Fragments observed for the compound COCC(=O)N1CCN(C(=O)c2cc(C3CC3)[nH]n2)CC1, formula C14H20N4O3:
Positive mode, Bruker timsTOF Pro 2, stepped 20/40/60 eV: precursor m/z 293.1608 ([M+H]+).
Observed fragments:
{"peaks": {"135.0563": 100, "77.0390": 29, "159.1131": 18, "293.1594": 9, "178.0985": 5, "116.0720": 4, "99.0925": 3, "233.1417": 3}}
Collision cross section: 171.4
